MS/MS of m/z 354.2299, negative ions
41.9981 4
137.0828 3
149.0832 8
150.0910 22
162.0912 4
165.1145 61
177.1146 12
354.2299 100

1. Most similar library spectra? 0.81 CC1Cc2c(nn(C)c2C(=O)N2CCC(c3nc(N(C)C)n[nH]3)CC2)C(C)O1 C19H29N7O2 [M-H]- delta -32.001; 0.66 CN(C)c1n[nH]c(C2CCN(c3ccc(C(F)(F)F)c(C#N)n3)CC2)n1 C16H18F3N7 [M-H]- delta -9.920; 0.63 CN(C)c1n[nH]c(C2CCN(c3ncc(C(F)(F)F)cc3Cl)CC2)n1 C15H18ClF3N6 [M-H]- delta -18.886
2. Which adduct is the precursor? [M-H]-
3. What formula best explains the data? C20H29N5O
4. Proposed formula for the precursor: C20H28N5O-
5. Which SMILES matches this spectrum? Cc1ccc(C(C)(C)C(=O)N2CCC(c3nc(N(C)C)n[nH]3)CC2)cc1
6. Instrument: Orbitrap ID-X, MSn scans merged into one pseudo-MS2
7. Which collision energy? NCE 20/40/45/60 merged
